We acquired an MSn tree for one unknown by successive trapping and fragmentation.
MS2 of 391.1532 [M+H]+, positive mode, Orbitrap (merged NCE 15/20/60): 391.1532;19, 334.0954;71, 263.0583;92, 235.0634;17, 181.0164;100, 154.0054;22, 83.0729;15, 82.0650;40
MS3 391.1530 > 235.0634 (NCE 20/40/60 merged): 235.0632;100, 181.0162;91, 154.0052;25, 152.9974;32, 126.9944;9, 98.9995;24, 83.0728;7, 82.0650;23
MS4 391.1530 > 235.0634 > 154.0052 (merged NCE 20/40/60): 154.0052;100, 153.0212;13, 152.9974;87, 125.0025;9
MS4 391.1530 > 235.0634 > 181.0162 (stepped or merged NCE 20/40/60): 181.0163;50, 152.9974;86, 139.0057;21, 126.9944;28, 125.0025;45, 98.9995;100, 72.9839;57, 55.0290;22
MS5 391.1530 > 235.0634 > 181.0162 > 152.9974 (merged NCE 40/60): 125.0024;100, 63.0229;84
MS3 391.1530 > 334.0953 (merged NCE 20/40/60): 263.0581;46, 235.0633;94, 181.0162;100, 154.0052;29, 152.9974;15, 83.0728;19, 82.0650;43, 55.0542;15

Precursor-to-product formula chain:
C19H24ClN4O3+ -(C7H12N2O2)-> C12H12ClN2O+ -(C5H7N)-> C7H5ClNO+
C19H24ClN4O3+ -(C7H12N2O2)-> C12H12ClN2O+ -(C4H6)-> C8H6ClN2O+ -(CH2N)-> C7H4ClNO+
C19H24ClN4O3+ -(C3H7N)-> C16H17ClN3O3+
{"formula": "C19H23ClN4O3", "smiles": "CN(CC(=O)NC1CC1)C(=O)C1CCN(c2noc3ccc(Cl)cc23)CC1"}
